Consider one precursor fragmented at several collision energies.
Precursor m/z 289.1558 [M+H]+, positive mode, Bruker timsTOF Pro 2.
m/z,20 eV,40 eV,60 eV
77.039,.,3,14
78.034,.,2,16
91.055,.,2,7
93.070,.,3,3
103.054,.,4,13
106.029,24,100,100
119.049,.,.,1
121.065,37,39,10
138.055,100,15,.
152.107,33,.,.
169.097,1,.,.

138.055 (C7H8NO2+) is most intense at low collision energy but is overtaken by 106.029 (C6H4NO+) at high collision energy.
- Fragment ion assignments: 152.107 C9H14NO+; 138.055 C7H8NO2+; 121.065 C8H9O+; 106.029 C6H4NO+; 103.054 C8H7+; 78.034 C5H4N+; 77.039 C6H5+
- MolecularFormula: C16H20N2O3
- Can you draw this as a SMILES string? COC(=O)c1cc(CN(C)C(C)c2cccc(O)c2)c[nH]1
